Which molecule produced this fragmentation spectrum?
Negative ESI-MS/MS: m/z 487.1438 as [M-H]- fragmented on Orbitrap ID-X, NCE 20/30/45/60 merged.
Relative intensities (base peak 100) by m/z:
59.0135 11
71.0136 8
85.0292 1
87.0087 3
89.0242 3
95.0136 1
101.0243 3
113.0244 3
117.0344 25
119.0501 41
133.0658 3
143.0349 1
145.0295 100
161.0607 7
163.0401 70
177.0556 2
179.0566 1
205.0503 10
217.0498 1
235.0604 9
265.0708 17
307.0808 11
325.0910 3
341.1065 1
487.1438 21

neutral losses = C6H12O6 (a hexose) to 307.0808
formula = C21H28O13
smiles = C(=Cc1ccc(O)cc1)C(=O)OCC1OC(OC2(CO)OC(CO)C(O)C2O)C(O)C(O)C1O
